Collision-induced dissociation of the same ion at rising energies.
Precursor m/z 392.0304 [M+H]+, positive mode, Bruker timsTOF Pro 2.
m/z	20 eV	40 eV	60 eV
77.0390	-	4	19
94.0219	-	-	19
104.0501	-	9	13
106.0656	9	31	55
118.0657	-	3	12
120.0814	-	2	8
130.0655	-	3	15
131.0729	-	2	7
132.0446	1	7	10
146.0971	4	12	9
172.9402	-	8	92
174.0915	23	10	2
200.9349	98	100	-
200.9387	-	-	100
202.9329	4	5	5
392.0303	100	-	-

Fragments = 200.9349 C7H3BrFO+; 174.0915 C11H12NO+; 172.9402 C6H3BrF+; 130.0655 C9H8N+; 118.0657 C8H8N+; 106.0656 C7H8N+; 94.0219 C6H3F+; 77.0390 C6H5+
Formula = C18H15BrFNO3
Smiles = O=C(OCC1CC(=O)N(c2ccccc2)C1)c1cccc(F)c1Br
